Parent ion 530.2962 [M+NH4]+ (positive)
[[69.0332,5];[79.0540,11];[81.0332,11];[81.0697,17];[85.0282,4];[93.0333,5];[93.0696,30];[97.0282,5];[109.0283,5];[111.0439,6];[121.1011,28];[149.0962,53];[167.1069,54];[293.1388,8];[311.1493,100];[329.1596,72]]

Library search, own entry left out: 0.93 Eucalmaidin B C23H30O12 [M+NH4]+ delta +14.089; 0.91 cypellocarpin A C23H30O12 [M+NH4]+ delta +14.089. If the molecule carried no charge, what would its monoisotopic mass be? 512.2621. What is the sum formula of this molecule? C26H40O10. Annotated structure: CC(C)(O)C1CC=C(C(=O)OCC2OC(OC(=O)C3=CCC(C(C)(C)O)CC3)C(O)C(O)C2O)CC1. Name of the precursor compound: Cuniloside B. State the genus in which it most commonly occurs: Eucalyptus. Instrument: Orbitrap ID-X. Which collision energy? NCE 15/20/60 merged.
